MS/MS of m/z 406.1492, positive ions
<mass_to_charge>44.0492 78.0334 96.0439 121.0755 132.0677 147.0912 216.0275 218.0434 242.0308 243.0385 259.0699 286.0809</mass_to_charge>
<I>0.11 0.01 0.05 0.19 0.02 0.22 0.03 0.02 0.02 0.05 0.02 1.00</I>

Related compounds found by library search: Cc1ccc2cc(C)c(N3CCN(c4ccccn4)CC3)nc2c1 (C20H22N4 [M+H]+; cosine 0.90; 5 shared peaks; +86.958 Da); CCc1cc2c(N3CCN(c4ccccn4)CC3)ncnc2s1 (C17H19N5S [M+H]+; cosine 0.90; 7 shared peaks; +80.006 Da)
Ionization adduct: [M+H]+
Which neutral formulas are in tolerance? C15H28N5O2PS2 (-0.7 ppm), C22H20FN5S (-1.0 ppm), C23H26Cl2FN (-1.8 ppm), C24H21ClFN3 (+2.8 ppm), C18H23ClF3N3O2 (-2.9 ppm); 68 CHNOPSFCl formulas within 5 ppm
Formula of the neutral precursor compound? C22H20FN5S
Functional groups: benzene ring; pyridine; piperazine; thiophene; pyrimidine; aryl fluoride
Assigned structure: Cc1sc2ncnc(N3CCN(c4ccccn4)CC3)c2c1-c1ccc(F)cc1
Which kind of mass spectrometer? Orbitrap ID-X
Collision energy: 60% (normalized)
